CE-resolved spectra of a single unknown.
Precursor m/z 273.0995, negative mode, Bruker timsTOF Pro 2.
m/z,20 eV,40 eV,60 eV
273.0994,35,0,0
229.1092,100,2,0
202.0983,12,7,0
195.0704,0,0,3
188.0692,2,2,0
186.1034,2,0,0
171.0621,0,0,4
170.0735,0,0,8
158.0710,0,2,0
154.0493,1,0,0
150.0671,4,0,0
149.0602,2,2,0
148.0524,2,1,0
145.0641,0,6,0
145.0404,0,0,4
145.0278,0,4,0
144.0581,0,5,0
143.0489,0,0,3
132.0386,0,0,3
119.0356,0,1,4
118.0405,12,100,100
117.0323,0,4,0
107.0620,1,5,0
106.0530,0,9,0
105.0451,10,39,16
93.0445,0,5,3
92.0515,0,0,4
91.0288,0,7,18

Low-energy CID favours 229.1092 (C12H13N4O-), whereas high-energy CID favours 118.0405 (C6H4N3-).
Adduct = [M-H]-
Formula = C13H14N4O3
Smiles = O=C(O)C1CCCCN1C(=O)c1cnc2cccnn12
